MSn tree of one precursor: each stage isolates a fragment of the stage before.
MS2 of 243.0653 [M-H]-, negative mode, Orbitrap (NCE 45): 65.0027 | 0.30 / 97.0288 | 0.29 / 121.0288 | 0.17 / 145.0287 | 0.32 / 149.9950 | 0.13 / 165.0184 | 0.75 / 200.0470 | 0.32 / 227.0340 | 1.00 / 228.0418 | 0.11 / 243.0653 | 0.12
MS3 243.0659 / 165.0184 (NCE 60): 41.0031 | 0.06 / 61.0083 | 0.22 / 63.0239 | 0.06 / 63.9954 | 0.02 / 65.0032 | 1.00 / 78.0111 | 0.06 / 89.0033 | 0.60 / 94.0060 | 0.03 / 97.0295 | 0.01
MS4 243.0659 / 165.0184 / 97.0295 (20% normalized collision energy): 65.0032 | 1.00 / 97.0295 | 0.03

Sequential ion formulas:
C14H11O4-, minus C6H6 gives C8H5O4-, minus C3O2 gives C5H5O2-
formula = C14H12O4
class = Benzenoids / Benzene and substituted derivatives
np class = Polyketides; Phloroglucinols; Acyl phloroglucinols
smiles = COc1cc(O)c(C(=O)c2ccccc2)c(O)c1
name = Cotoin
